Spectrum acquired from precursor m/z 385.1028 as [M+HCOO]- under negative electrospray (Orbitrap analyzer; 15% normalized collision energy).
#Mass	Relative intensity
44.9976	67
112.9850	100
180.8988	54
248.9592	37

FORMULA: C19H17FN2OS
RDBE: 12
